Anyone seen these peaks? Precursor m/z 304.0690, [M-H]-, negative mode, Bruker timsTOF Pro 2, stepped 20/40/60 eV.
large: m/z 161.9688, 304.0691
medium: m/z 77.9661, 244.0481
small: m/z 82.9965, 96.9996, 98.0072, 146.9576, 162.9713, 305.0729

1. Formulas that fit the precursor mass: C12H19NO4S2 (+2.4 ppm), C11H16ClN3O5 (-5.2 ppm), C17H17Cl2N (+8.1 ppm); 53 CHNOPSFCl formulas within 10 ppm
2. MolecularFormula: C12H19NO4S2
3. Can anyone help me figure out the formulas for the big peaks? 244.0481 C10H14NO2S2-; 161.9688 C4H4NO2S2-; 77.9661 NO2S-
4. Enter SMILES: c1sccc1S(=O)(=O)NC(CC(=O)O)CC(C)(C)C
5. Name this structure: 5,5-dimethyl-3-(thiophene-3-sulfonamido)hexanoic acid
